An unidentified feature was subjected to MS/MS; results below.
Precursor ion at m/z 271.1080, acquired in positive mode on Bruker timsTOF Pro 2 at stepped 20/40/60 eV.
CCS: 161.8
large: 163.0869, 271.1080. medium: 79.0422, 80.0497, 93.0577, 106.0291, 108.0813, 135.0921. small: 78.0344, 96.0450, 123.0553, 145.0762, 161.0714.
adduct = [M+H]+
neutral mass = 270.1004
formula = C15H14N2O3
groups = amide, benzene ring, pyridine
smiles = O=C(NCC1COc2ccccc2O1)c1ccncc1
name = N-[(2,3-dihydro-1,4-benzodioxin-2-yl)methyl]pyridine-4-carboxamide
